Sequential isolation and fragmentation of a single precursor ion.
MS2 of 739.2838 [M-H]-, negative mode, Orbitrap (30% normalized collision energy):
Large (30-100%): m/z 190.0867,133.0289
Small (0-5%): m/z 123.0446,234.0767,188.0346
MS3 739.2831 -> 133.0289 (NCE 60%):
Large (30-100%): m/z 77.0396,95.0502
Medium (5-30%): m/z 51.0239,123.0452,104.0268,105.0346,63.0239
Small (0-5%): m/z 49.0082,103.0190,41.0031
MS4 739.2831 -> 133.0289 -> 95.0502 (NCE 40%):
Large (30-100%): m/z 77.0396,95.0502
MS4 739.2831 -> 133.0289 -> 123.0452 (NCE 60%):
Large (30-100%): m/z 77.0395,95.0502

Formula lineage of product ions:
C37H47N4O8S2- -(C29H42N4O6S2)-> C8H5O2-
1. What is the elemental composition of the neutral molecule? C37H48N4O8S2
2. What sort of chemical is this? Organic acids and derivatives > Carboxylic acids and derivatives > Amino acids, peptides, and analogues
3. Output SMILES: C(=O)(NC(CC)C(=O)O)C(NC(=O)COc1cc2c(cc1SC)N(c1ccccc1)CC(CCCC)(CCCC)NS2(=O)=O)c1ccc(O)cc1
4. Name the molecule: Odevixibat
